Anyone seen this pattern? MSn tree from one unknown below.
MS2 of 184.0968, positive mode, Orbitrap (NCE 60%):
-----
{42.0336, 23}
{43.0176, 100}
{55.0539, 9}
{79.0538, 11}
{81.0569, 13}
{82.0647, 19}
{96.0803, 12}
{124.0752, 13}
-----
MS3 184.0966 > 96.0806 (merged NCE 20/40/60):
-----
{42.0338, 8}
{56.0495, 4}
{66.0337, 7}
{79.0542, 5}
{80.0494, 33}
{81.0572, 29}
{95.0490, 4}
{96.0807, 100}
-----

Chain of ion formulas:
C9H14NO3+ -(C3H4O3)-> C6H10N+
Q: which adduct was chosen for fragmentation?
[M+H]+
What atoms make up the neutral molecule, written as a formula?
C9H13NO3
What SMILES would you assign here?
Cc1onc(C)c1C(C)(C)C(=O)O
